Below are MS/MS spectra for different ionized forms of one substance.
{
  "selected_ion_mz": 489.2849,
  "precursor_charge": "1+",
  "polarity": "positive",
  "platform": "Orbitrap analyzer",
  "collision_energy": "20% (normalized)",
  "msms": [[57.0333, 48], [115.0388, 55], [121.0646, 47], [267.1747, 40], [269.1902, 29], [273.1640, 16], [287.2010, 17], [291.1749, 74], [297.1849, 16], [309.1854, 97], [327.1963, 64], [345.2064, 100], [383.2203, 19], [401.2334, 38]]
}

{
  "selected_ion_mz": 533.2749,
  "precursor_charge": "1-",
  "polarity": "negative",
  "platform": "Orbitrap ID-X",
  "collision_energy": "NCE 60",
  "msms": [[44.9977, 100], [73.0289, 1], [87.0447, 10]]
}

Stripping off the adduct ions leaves 488.2776 from 489.2849 as [M+H]+; 488.2767 from 533.2749 as [M+HCOO]-.
formula	C28H40O7
fragments	from the [M+HCOO]- precursor, 87.0447 C4H7O2-; 44.9977 CHO2-
class	Pregnane steroids
smiles	O(CC(=O)C1(OC(=O)CCC)CCC2C3CCC4=CC(=O)CCC4(C)C3C(O)CC21C)C(=O)CC
name	Hydrocortisone buteprate
